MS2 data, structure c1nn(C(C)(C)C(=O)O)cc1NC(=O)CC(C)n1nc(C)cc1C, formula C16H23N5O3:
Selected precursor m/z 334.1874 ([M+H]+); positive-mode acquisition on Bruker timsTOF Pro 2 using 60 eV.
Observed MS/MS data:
192.115	8
152.083	20
135.056	5
134.072	15
124.088	8
123.092	41
110.035	7
97.077	100
84.056	12
82.040	20
80.050	5
69.034	7
CCS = 183.8
